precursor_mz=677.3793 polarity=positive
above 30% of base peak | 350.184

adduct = [2M+Na]+
formula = C19H25N3O2
instrument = Bruker timsTOF Pro 2
collision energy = 20 eV
ccs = 250.4
